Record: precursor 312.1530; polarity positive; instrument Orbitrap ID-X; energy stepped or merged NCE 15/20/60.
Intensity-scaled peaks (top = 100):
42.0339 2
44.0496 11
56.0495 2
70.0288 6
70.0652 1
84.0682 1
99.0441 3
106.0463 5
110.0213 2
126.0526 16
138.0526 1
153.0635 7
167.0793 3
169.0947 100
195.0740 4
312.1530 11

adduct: [M+H]+
precursor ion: C12H21F3N3O3+
fragments: 169.0947 C6H12F3N2+; 126.0526 C4H7F3N+; 44.0496 C2H6N+
formula: C12H20F3N3O3
groups: tertiary amine, urea, piperazine, trifluoromethyl
smiles: O=C(NCC1COCCO1)N1CCN(CC(F)(F)F)CC1
